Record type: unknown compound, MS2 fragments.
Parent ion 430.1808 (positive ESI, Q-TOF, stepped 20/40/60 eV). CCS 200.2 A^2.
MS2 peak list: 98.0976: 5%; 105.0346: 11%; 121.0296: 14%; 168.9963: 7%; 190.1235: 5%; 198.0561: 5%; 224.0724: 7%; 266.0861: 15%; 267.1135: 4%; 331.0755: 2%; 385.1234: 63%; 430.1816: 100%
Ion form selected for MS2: [M+H]+
Neutral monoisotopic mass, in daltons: 429.1722
Major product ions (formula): 385.1234 C20H21N2O4S+, 266.0861 C13H16NO3S+, 224.0724 C11H14NO2S+, 168.9963 C7H5O3S+, 105.0346 C7H5O+
Determine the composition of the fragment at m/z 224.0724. C11H14NO2S+
Losses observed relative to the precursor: C2H7N (dimethylamine or ethylamine) to 385.1234
Diagnostic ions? 105.0346 = benzoyl
Determine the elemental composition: C22H27N3O4S
Calc. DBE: 11
Compound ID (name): 4-[3-(azepane-1-sulfonyl)benzamido]-N,N-dimethylbenzamide
What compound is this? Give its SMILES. CN(C)C(=O)c1ccc(NC(=O)c2cccc(S(=O)(=O)N3CCCCCC3)c2)cc1
